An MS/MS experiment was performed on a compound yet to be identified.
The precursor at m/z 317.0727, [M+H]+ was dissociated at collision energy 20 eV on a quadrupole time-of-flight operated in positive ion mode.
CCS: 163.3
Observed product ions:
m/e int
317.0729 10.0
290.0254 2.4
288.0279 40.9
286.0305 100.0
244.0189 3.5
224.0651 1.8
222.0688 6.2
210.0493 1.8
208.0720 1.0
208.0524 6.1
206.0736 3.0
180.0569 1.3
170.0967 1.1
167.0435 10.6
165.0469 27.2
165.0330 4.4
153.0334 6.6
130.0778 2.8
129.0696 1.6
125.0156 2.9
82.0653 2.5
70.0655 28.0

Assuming [M+H]+, subtracting the adduct gives 317.0727 - 1.0073 = 316.0654 Da for the neutral.
Note: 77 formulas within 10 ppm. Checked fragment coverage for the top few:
C11H11ClF2N6O +1.0 ppm, 83%
C13H17ClN2O3S +1.8 ppm, 83%
C12H17N2O4PS +2.4 ppm, 83%
C9H10F2N8OS -3.8 ppm, 83%
C11H13FN4O4S +4.0 ppm, 83%
Both C13H17ClN2O3S and C11H11ClF2N6O annotate the same product ions, yet the formula is C13H17ClN2O3S (+1.8 ppm, RDBE 6).
Breaking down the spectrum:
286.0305 C12H13ClNO3S+, loss of methylamine (CH5N)
222.0688 C12H13ClNO+, loss of CH5NO2S
208.0524 C11H11ClNO+, loss of C2H7NO2S
165.0469 C10H10Cl+, loss of C3H8N2O3S
165.0330 C4H9N2O3S+, loss of C9H9Cl
153.0334 C11H5O+, loss of C2H13ClN2O2S
70.0655 C4H8N+, loss of C9H10ClNO3S; pyrrolinium (proline/pyrrolidine immonium)
For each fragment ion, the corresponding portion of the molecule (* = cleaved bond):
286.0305 *S(=O)(=O)CC(=O)N1CCCC1c1ccccc1Cl
222.0688 *CC(=O)N1CCCC1c1ccccc1Cl
208.0524 *C(=O)N1CCCC1c1ccccc1Cl
165.0469 *CCCC(*)c1ccccc1Cl
Thus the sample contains 2-[2-(2-chlorophenyl)pyrrolidin-1-yl]-N-methyl-2-oxoethane-1-sulfonamide (C13H17ClN2O3S), drawn as CNS(=O)(=O)CC(=O)N1CCCC1c1ccccc1Cl.
